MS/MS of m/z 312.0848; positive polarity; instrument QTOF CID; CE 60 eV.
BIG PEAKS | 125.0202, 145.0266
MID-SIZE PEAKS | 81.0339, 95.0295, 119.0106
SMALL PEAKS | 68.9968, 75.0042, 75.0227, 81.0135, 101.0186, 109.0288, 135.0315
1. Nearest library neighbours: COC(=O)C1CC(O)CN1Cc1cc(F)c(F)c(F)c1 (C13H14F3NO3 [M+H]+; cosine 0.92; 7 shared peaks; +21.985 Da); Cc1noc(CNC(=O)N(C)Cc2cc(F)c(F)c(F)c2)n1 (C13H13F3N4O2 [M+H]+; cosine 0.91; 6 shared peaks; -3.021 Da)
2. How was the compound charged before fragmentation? [M+H]+
3. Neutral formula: C15H12F3NO3
4. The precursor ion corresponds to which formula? C15H13F3NO3+
5. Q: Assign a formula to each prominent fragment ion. 145.0266 C7H4F3+; 125.0202 C7H3F2+; 95.0295 C6H4F+
6. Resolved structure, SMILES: CN(Cc1cc(F)c(F)c(F)c1)C(=O)c1cc(O)cc(O)c1
7. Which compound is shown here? 3,5-dihydroxy-N-methyl-N-[(3,4,5-trifluorophenyl)methyl]benzamide
